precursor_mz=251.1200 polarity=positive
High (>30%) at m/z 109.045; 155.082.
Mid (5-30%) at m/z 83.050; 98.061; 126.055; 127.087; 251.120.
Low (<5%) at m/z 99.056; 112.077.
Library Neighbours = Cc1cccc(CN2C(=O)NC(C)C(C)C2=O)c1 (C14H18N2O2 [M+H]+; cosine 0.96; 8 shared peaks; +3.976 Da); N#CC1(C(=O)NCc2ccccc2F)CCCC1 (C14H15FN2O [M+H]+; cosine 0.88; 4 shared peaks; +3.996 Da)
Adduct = [M+H]+
Formula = C13H15FN2O2
Diagnostic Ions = 109.045 = fluorobenzyl
Smiles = CC1NC(=O)N(Cc2ccccc2F)C(=O)C1C
Instrument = Bruker timsTOF Pro 2
Collision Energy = 20 eV
